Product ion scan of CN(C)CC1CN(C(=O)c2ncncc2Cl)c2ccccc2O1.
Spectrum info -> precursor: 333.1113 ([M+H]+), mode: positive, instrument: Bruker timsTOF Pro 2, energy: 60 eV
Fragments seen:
> 30 %: 84.0813,85.9795,112.9909,118.0662,120.0454,146.0609
5–30 %: 77.0391,91.0552,93.0342,103.0547,104.0496,117.0579,119.0731,130.0661,132.0452
≤ 5 %: 105.0345,115.0068,232.0268
